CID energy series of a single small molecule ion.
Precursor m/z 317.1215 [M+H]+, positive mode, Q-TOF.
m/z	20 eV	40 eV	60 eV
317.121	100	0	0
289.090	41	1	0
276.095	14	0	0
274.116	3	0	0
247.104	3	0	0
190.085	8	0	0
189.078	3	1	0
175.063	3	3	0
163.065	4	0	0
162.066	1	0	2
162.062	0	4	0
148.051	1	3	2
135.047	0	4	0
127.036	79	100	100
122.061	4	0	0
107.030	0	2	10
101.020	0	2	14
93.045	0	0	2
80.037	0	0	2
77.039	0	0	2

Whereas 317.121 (C16H15F2N4O+) is the most intense fragment under gentle conditions, 127.036 (C7H5F2+) prevails under harsh ones.
1. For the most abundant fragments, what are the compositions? 289.090 C14H11F2N4O+, 127.036 C7H5F2+
2. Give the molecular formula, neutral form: C16H14F2N4O
3. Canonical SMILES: Cc1noc2ncnc(N(Cc3c(F)cccc3F)C3CC3)c12
